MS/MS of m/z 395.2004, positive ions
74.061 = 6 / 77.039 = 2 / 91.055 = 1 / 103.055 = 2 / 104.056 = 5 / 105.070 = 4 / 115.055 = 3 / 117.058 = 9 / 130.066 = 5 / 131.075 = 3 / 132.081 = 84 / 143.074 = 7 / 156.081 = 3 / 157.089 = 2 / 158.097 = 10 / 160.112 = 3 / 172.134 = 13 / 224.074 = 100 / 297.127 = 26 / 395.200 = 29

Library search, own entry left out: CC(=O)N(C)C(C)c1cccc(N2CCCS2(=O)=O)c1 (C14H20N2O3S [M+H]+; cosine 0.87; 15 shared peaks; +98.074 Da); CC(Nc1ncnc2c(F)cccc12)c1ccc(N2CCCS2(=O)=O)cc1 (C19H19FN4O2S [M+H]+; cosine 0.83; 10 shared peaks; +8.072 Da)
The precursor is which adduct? [M+H]+
Formulas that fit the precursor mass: C20H30N2O4S (+1.3 ppm), C16H29F2N4O3P (-3.6 ppm), C11H29F2N6O5P (+6.6 ppm); 86 CHNOPSFCl formulas within 10 ppm
Q: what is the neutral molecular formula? C20H30N2O4S
For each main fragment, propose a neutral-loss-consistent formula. 297.127 C14H21N2O3S+; 224.074 C11H14NO2S+; 132.081 C9H10N+
Enter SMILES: C1C(NC(C)c2cccc(N3CCCS3(=O)=O)c2)CCOC12CCOCC2
MS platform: Bruker timsTOF Pro 2
Energy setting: stepped 20/40/60 eV
Collision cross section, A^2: 194.1
